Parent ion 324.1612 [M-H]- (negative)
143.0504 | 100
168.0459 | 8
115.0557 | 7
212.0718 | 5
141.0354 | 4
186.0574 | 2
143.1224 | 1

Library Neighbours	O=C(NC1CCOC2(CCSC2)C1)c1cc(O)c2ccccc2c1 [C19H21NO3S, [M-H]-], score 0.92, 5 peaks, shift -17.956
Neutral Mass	325.1678
Formula	C20H23NO3
Name	1-hydroxy-N-{6-oxaspiro[4.5]decan-9-yl}naphthalene-2-carboxamide
Smiles	C1CCC2(C1)CC(NC(=O)c1ccc3ccccc3c1O)CCO2
Instrument	Bruker timsTOF Pro 2
Collision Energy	60 eV
Ccs	184.7
